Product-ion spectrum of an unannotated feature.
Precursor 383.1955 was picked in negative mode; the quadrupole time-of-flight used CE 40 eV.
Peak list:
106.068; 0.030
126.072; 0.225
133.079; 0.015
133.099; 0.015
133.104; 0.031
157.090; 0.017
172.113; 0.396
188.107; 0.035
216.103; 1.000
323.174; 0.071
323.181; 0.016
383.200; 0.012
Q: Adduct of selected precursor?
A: [M-H]-
Q: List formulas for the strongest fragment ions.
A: 323.174 C18H22F3N2-; 216.103 C13H14NO2-; 188.107 C12H14NO-; 172.113 C12H14N-; 126.072 C7H9FN-
Q: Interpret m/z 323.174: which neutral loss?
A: C2H4O2
Q: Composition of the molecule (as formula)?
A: C20H27F3N2O2
Q: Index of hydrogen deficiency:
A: 7
Q: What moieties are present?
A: amide, benzene ring, pyrrolidine, trifluoromethyl
Q: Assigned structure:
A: CC(C)(C)c1ccc(C(=O)NCC(=O)N2CCC(C(F)(F)F)C2(C)C)cc1
